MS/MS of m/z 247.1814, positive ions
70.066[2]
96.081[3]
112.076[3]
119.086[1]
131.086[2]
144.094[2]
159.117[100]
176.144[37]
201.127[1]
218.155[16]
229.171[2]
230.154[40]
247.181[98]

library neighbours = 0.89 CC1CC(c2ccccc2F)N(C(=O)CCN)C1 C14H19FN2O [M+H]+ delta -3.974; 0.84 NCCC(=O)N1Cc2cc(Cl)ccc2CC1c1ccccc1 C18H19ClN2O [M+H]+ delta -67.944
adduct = [M+H]+
formula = C15H22N2O
fragments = 230.154 C15H20NO+; 218.155 C14H20NO+; 176.144 C12H18N+; 159.117 C12H15+
smiles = Cc1cccc(C2CCCN2C(=O)CCN)c1C
instrument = Bruker timsTOF Pro 2
collision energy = 20 eV
